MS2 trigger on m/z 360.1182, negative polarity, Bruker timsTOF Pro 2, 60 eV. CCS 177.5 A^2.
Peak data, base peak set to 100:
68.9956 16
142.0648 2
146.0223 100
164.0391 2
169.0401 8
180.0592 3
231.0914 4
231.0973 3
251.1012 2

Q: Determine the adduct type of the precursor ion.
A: [M+HCOO]-
Q: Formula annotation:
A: C14H16F3N3O2
Q: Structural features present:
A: amide; pyridine; piperidine; trifluoromethyl
Q: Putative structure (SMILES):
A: CC1CCC(C(N)=O)CN1C(=O)c1ccc(C(F)(F)F)nc1
Q: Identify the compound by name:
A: 6-methyl-1-[6-(trifluoromethyl)pyridine-3-carbonyl]piperidine-3-carboxamide
